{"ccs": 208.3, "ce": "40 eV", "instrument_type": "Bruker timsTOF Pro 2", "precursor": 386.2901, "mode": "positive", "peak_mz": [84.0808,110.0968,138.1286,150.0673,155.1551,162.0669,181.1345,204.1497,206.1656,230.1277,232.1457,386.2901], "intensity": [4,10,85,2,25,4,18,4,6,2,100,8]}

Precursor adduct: [M+H]+. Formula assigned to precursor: C22H36N5O+. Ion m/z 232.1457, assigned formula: C13H18N3O+. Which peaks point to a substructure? 84.0808 = tetrahydropyridinium (piperidine type). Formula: C22H35N5O. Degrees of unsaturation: 8. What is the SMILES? Cc1cc(NC(=O)NC2CCN(C3CCC3)CC2)cnc1N1CCCCC1C.
